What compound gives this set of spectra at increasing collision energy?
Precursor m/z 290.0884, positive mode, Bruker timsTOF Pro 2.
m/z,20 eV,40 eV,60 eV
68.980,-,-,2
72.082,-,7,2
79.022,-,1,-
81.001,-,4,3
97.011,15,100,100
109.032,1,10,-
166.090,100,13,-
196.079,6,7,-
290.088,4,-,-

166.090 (C6H16NO2S+) is most intense at low collision energy but is overtaken by 97.011 (C5H5S+) at high collision energy.
ADDUCT: [M+H]+
FORMULA: C12H19NO3S2
SMILES: C(C(C)N(C)C(=O)Cc1cccs1)S(=O)(=O)CC
